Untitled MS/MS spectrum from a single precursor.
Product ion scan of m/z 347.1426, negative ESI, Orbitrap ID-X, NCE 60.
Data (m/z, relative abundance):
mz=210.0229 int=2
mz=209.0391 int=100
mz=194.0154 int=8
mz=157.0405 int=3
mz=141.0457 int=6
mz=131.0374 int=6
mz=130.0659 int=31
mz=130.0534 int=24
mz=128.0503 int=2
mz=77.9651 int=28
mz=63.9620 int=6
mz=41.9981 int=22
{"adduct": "[M-H]-", "formula": "C18H24N2O3S", "rdbe": "8", "smiles": "C1CCC(CCCC(=O)NS(=O)(=O)c2cn(C)c3ccccc23)C1"}
